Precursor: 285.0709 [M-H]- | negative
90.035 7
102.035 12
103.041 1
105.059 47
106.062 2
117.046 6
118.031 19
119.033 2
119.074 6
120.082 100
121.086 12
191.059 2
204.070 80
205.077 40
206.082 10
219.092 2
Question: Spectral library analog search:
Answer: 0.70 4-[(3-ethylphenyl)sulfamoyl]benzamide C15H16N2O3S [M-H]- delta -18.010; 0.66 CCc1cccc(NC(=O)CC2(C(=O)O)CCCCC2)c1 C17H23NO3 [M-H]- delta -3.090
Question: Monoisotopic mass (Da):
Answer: 286.0776
Question: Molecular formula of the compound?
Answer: C15H14N2O2S
Question: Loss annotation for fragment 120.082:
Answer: C7H3NO2S
Question: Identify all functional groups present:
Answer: aniline nitrogen; nitrile; sulfonamide; benzene ring
Question: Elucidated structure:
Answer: CCc1cccc(NS(=O)(=O)c2cccc(C#N)c2)c1
Question: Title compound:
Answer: 3-cyano-N-(3-ethylphenyl)benzene-1-sulfonamide
Question: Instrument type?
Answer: Bruker timsTOF Pro 2
Question: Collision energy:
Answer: 60 eV
Question: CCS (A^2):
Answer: 165.3
